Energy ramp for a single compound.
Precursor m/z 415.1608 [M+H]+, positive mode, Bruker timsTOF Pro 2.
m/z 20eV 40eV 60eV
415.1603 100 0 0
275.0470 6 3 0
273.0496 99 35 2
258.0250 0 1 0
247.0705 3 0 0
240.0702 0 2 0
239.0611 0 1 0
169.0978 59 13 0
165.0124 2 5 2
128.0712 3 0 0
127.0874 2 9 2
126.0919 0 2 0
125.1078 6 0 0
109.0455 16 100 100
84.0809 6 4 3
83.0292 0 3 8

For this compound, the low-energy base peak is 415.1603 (C21H24FN4O2S+) and the high-energy base peak is 109.0455 (C7H6F+).
formula	C21H23FN4O2S
smiles	CC(=O)NC1CCCN(C(=O)c2cc3c(C)nn(Cc4ccc(F)cc4)c3s2)C1
